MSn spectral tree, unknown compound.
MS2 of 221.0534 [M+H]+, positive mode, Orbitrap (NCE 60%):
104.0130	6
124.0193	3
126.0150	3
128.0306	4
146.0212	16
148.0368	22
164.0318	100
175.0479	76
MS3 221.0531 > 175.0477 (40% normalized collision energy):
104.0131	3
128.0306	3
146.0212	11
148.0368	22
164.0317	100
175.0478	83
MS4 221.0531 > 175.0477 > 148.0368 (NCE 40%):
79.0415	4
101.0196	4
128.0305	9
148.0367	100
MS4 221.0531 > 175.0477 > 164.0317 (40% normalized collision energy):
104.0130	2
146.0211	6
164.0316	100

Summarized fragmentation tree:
C8H8F3N2O2+ -(CH2O2)-> C7H6F3N2+ -(CHN)-> C6H5F3N+
1. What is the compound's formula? C8H7F3N2O2
2. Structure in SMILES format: O=C(O)CNc1ccc(C(F)(F)F)cn1
